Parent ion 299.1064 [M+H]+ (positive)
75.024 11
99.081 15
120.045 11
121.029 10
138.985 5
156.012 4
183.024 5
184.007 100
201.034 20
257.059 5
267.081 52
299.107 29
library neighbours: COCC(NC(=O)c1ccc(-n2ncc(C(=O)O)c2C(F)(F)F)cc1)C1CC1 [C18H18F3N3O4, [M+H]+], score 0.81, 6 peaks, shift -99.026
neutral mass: 298.0987
candidate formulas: C13H18N2O4S (+1.3 ppm), C13H16ClFN4O (-1.8 ppm), C14H19O5P (+7.1 ppm), C13H21ClF2OS (+7.2 ppm); 46 CHNOPSFCl formulas within 10 ppm
formula: C13H18N2O4S
precursor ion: C13H19N2O4S+
fragments: 267.081 C12H15N2O3S+; 257.059 C10H13N2O4S+; 201.034 C7H9N2O3S+; 184.007 C7H6NO3S+; 138.985 C6H3O2S+; 120.045 C7H6NO+; 99.081 C6H11O+; 75.024 C6H3+
groups: amide; methoxy; sulfonamide; benzene ring
smiles: COCC(NC(=O)c1ccc(S(N)(=O)=O)cc1)C1CC1
instrument: Bruker timsTOF Pro 2
collision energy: 20/40/60 eV combined
ccs: 172.6
